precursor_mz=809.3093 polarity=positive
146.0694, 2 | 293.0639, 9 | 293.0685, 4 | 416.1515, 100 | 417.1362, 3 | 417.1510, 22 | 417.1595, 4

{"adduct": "[2M+Na]+", "neutral_mass": "393.1601", "formula": "C21H20FN5O2", "groups": "amide; urea; benzene ring; imidazole; aryl fluoride", "smiles": "O=C(Nc1cccc(CNC(=O)N2CCn3cncc3C2)c1)c1ccc(F)cc1", "instrument": "Bruker timsTOF Pro 2", "collision_energy": "60 eV", "ccs": "269.1"}
